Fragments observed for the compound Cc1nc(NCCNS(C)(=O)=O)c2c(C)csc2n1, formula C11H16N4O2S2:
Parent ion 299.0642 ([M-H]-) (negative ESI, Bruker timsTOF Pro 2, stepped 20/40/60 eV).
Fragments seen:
# m/z	Height
78.973	32
93.997	100
178.045	30
221.087	52
299.064	38
